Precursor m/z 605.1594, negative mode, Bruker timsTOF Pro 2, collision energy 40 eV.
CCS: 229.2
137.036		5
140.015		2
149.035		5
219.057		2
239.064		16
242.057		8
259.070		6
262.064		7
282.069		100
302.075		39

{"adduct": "[2M-H]-", "formula": "C12H12F3N3O3", "precursor_ion": "C24H23F6N6O6-", "fragments": "282.069 C12H10F2N3O3-; 262.064 C12H9FN3O3-; 259.070 C11H10F3N2O2-; 242.057 C12H8N3O3-; 137.036 C6H5N2O2-", "groups": "amide, pyridine, pyrrolidine, trifluoromethyl", "smiles": "NC(=O)C1CN(C(=O)c2ccc(O)nc2)CC1C(F)(F)F", "name": "(3S,4S)-1-(6-hydroxypyridine-3-carbonyl)-4-(trifluoromethyl)pyrrolidine-3-carboxamide"}
